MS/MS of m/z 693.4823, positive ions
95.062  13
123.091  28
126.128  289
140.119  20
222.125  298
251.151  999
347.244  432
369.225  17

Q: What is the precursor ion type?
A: [2M+H]+
Q: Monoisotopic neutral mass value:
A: 346.2369
Q: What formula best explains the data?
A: C19H30N4O2
Q: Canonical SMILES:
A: Cc1[nH]ncc1CCCNC(=O)C1CC(=O)N(C2CCC(C)CC2)C1
Q: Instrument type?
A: Bruker timsTOF Pro 2
Q: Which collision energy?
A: 60 eV
Q: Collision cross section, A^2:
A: 264.5
